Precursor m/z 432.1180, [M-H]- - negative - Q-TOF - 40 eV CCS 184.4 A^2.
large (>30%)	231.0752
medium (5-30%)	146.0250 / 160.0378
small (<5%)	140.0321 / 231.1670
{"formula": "C21H18F3N3O4", "smiles": "CC(C(=O)N(C)CC(=O)Nc1ccccc1C(F)(F)F)N1C(=O)c2ccccc2C1=O"}
